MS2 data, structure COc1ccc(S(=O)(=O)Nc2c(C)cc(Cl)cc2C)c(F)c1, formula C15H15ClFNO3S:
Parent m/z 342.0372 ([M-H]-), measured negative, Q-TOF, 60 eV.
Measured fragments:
[75.0241] 26, [90.0111] 16, [95.0298] 13, [105.0348] 88, [110.0174] 100, [125.0413] 48, [126.0122] 11, [206.0605] 5
Collision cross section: 173.5
